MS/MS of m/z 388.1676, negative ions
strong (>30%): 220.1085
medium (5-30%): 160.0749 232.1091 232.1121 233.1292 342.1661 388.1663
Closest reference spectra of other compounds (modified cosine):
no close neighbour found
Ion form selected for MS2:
[M+HCOO]-
What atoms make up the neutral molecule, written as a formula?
C19H22FN3O2
In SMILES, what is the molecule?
O=C(NCCc1cccc(F)c1)NCc1ccc(C(=O)NCC)cc1
What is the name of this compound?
N-ethyl-4-[({[2-(3-fluorophenyl)ethyl]carbamoyl}amino)methyl]benzamide
MS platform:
Bruker timsTOF Pro 2
Energy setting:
stepped 20/40/60 eV
CCS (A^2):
196.4
